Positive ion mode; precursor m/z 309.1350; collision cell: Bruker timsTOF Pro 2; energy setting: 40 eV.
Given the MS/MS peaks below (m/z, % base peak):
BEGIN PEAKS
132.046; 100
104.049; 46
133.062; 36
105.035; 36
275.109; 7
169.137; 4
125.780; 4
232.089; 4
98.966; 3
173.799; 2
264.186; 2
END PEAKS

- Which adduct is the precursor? [M+H]+
- Neutral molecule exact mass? 308.1273
- What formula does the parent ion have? C17H17N4O2+
- Which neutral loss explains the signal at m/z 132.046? C9H11N3O
- Diagnostic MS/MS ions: 105.035 = benzoyl
- What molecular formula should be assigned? C17H16N4O2
- What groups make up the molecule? amide; benzene ring
- Please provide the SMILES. c1cc(C(=O)N2c3ccccc3OCC2C)cc2nnn(C)c12
